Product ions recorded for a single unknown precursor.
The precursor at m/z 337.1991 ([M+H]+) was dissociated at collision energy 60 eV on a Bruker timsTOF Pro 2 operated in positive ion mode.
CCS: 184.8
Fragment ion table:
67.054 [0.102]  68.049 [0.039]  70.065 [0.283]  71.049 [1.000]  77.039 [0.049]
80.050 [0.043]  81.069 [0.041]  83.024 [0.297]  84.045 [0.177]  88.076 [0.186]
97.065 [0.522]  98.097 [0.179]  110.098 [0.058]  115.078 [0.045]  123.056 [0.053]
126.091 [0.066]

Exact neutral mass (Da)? 336.1910. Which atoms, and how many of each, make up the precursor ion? C15H25N6O3+. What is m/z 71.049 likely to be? C4H7O+. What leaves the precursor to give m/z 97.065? C9H16N6O2. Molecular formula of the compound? C15H24N6O3. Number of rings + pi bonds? 7. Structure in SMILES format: CC1CN(C(=O)NCc2nnnn2C2CC2)CC2(CCOC2C)O1.
